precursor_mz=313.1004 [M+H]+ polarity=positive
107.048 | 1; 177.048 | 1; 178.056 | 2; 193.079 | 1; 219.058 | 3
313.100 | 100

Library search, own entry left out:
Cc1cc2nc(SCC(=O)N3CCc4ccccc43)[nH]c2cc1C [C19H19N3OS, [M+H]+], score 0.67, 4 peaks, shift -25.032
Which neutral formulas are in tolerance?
C9H17F5N2O2S (+0.1 ppm), C17H16N2O2S (-0.4 ppm), C15H10F2N6 (-1.2 ppm), C10H16N8S2 (-2.6 ppm), C14H14F2N2O4 (+3.1 ppm); 28 CHNOPSFCl formulas within 5 ppm
Elemental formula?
C17H16N2O2S
Rings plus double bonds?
11
Functional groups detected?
ketone, phenol, thioether, benzene ring, imidazole
Enter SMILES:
Cc1cc2nc(SCC(=O)c3ccc(O)cc3)[nH]c2cc1C
Which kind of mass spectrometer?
Orbitrap ID-X
Which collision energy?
NCE 20%
